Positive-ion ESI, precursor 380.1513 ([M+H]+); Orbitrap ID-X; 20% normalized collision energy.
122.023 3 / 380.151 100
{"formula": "C20H18FN5O2", "precursor_ion": "C20H19FN5O2+", "fragments": "122.023 C6H4NO2+", "smiles": "n1cc(O)cc(C(=O)N2CCN(c3ncnc(-c4ccccc4)c3F)CC2)c1"}
